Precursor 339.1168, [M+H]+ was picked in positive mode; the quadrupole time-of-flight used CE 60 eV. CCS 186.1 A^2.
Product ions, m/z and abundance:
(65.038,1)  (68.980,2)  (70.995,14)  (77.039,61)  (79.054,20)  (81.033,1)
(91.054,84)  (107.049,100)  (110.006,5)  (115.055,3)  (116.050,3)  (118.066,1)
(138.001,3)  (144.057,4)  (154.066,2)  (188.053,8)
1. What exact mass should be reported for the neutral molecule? 338.1089
2. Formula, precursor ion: C19H19N2O2S+
3. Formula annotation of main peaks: 188.053 C11H10NS+, 107.049 C7H7O+, 91.054 C7H7+, 79.054 C6H7+, 77.039 C6H5+
4. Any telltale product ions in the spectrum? 91.054 = benzyl/tropylium, 77.039 = phenyl
5. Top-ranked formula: C19H18N2O2S
6. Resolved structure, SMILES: O=C(Cc1csc(Cc2ccccc2)n1)NCc1cccc(O)c1
